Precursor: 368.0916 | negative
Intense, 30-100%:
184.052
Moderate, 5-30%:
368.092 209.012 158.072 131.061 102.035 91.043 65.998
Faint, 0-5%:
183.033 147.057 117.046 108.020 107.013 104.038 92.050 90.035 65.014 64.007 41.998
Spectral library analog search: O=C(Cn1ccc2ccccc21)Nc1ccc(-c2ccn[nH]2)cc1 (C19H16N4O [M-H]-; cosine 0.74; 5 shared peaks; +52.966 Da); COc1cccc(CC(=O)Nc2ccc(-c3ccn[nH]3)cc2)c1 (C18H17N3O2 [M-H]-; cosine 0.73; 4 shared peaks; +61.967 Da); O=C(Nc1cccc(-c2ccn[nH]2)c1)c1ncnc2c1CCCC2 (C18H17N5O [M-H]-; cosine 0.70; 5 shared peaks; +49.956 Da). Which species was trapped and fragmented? [M-H]-. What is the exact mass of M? 369.0993. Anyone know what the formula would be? C18H16ClN5O2. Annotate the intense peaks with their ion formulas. 209.012 C9H6ClN2O2-, 184.052 C10H6N3O-, 183.033 C8H8ClN2O-, 158.072 C9H8N3-, 131.061 C8H7N2-, 102.035 C7H4N-, 91.043 C6H5N-, 64.007 C3N2-. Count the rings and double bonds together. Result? 13. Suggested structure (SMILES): CC(=O)Nc1cc(NC(=O)Cc2cnn(-c3ccccc3)n2)ccc1Cl. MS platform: Orbitrap ID-X, MSn scans merged into one pseudo-MS2. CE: merged NCE 20/30/40/60.
